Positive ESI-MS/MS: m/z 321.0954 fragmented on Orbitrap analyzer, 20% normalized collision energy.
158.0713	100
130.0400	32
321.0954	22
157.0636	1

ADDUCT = [M+H]+
CANDIDATE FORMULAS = C15H11F3N4O (-1.2 ppm), C9H19ClF2N4O2S (-1.3 ppm), C11H17ClN4O5 (-1.9 ppm), C11H20Cl2F2N2O2 (+3.5 ppm), C12H12N6O5 (+3.8 ppm); 39 CHNOPSFCl formulas within 5 ppm
FORMULA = C15H11F3N4O
FRAGMENTS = 158.0713 C9H8N3+; 130.0400 C7H4N3+
GROUPS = nitrile; pyridine; trifluoromethyl
SMILES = N#Cc1ncccc1N1CC(Oc2ccnc(C(F)(F)F)c2)C1
